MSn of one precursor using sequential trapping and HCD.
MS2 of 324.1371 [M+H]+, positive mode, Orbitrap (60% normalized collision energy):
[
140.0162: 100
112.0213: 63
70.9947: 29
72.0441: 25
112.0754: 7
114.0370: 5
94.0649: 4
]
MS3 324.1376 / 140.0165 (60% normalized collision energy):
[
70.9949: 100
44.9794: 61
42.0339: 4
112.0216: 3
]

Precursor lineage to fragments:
C15H22N3O3S+, minus C9H16N2O2 gives C6H6NOS+
Which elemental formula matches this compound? C15H21N3O3S
Structural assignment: Cc1nc(C)c(C(=O)N2C(C(=O)N(C)C)CC3OCCC32)s1
